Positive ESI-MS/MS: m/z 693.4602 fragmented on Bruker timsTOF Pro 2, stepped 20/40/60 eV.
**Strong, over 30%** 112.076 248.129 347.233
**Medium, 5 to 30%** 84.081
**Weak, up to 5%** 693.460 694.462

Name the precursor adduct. [2M+H]+
Exact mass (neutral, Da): 346.2256
From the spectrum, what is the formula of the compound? C20H30N2O3
Groups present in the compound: amide, methoxy, secondary amine, benzene ring, pyrrolidine
Q: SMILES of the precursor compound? C1(NCc2ccc(OCC(=O)N3CCCC3)c(OC)c2)CCCCC1
